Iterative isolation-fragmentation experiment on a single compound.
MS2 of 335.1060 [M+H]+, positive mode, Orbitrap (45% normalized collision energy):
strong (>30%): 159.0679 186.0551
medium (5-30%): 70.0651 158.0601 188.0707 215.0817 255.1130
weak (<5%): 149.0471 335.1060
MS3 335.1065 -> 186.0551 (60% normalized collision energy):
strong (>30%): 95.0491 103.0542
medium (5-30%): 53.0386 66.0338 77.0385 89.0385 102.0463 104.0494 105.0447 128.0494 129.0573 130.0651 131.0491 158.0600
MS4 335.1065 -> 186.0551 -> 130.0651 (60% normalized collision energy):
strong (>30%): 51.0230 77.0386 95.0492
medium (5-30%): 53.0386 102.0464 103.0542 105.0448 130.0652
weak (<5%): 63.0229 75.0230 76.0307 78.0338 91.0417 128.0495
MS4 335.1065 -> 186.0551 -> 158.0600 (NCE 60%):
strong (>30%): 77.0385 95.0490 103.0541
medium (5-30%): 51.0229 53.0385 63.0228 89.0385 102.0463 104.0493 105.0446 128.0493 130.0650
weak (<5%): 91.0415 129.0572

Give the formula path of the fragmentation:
C16H19N2O4S+ -(C5H11NO2S)-> C11H8NO2+ -(C2O2)-> C9H8N+
C16H19N2O4S+ -(C5H11NO2S)-> C11H8NO2+ -(CO)-> C10H8NO+
- What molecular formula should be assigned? C16H18N2O4S
- Output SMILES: Cc1nc(-c2ccco2)ccc1C(=O)N1CCC(S(C)(=O)=O)C1
